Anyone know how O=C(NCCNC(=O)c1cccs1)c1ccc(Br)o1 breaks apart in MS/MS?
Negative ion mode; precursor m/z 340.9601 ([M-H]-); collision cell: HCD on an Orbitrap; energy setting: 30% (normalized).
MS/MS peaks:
big peaks [over 30%]: m/z 41.9983 [CNO-]; 78.9187 [Br-]
mid-size peaks [5 to 30%]: m/z 195.0236 [C8H7N2O2S-]; 82.9960 [C4H3S-]
